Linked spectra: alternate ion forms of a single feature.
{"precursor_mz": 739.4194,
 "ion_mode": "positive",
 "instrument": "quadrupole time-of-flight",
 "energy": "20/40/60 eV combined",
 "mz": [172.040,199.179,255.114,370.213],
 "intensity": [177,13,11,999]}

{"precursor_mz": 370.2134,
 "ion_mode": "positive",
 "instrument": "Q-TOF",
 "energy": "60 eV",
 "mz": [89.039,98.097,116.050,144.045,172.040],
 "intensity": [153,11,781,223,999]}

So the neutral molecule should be 369.2061 from 739.4194 as [2M+H]+, 369.2061 from 370.2134 as [M+H]+.
FORMULA: C21H27N3O3
FRAGMENTS: from the [2M+H]+ precursor, 370.213 C21H28N3O3+; 172.040 C10H6NO2+
SMILES: CC1CN(C2CCN(C(=O)c3cccc4ccc(O)nc34)CC2)CC(C)O1
